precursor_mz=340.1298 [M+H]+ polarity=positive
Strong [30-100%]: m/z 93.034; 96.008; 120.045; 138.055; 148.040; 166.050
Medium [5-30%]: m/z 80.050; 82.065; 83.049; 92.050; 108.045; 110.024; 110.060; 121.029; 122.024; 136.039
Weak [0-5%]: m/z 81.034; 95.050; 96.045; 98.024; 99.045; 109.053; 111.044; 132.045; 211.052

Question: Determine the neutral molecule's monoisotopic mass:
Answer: 339.1219
Question: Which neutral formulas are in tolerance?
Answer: C18H17N3O4 (+1.8 ppm), C14H24F2NO2PS (-2.4 ppm), C16H22FN3S2 (-4.1 ppm), C14H13N9O2 (+9.7 ppm); 60 CHNOPSFCl formulas within 10 ppm
Question: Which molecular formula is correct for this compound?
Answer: C18H17N3O4
Question: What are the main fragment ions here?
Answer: 166.050 C8H8NO3+; 148.040 C8H6NO2+; 138.055 C7H8NO2+; 120.045 C7H6NO+; 93.034 C6H5O+
Question: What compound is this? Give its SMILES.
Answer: N#Cc1ccc(OC2CN(C(=O)c3ncoc3C3CCCO3)C2)cc1
Question: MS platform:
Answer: Bruker timsTOF Pro 2
Question: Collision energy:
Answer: 40 eV
Question: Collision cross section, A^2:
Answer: 184.3
